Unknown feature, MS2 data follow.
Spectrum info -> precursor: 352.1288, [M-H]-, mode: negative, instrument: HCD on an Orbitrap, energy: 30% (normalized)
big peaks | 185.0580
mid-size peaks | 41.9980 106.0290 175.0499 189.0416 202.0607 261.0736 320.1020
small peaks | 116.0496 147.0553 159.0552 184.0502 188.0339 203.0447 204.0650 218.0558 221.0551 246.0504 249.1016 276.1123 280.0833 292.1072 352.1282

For [M-H]- the neutral molecule weighs 352.1288 + 1.0073 = 353.1361.
Note: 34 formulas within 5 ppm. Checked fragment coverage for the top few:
C12H16FN9O3 +0.2 ppm, 87%
C13H20N7O3P -1.3 ppm, 87%
C17H21F2N3OS -3.6 ppm, 87%
C19H19N3O4 -4.2 ppm, 100%
We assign C19H19N3O4, which fits the MS/MS peaks best (-4.2 ppm; RDBE = 12).
The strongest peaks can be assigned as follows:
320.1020 C18H14N3O3-, loss of methanol (CH4O)
261.0736 C12H11N3O4-, loss of C7H7
202.0607 C10H8N3O2-, loss of C9H10O2
189.0416 C10H7NO3-, loss of C9H11N2O
175.0499 C9H7N2O2-, loss of C10H11NO2
147.0553 C8H7N2O-, loss of C11H11NO3
41.9980 CNO-, loss of C18H18N2O3; cyanate
Fragmentation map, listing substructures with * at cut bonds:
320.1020 *C(=O)C(Cc1ccccc1)NC(=O)c1cc(C)nc2onc(C)c12
261.0736 *C(NC(=O)c1cc(C)nc2onc(C)c12)C(=O)OC
202.0607 *C(*)NC(=O)c1cc(C)nc2onc(C)c12
189.0416 *OC(=O)C(Cc1ccccc1)NC(*)=O
The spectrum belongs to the C19H19N3O4 compound COC(=O)C(Cc1ccccc1)NC(=O)c1cc(C)nc2onc(C)c12.
